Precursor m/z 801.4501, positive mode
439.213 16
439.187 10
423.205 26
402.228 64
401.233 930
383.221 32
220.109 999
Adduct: [2M+H]+
Formula: C20H28N6O3
Smiles: CC(=O)NCC1CCn2ncc(C(=O)NC(c3nc(C4CC4)no3)C(C)C)c2C1
Instrument: Bruker timsTOF Pro 2
Collision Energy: 40 eV
Ccs: 275.6
